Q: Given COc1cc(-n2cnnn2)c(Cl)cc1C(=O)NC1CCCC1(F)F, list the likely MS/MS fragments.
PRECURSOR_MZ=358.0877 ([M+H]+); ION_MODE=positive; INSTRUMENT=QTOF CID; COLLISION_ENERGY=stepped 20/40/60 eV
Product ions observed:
85.045 30 C5H6F+
108.045 6 C6H6NO+
123.995 7
133.040 8
137.998 13
151.006 8
165.993 29
168.006 87
183.032 44
193.988 40
209.012 100
358.088 17 C14H15ClF2N5O2+
